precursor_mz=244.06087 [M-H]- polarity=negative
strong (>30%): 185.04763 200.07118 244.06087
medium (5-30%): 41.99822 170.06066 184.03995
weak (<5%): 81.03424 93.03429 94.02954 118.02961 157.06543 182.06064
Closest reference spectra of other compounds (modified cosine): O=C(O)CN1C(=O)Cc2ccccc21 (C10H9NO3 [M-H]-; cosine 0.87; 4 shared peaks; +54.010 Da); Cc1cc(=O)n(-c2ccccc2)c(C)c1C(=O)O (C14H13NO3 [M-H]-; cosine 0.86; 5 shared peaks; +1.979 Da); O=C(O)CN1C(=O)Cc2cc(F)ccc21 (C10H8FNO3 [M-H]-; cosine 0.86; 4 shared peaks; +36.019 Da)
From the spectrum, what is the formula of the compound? C13H11NO4
Which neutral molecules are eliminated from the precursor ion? CO2 (carbon dioxide) to 200.07118
Groups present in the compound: carboxylic acid; methoxy; benzene ring; pyridine
Annotated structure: COc1ccccc1-c1ccc(C(=O)O)c(=O)[nH]1
Which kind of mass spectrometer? Orbitrap ID-X
Collision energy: merged NCE 20/30/60
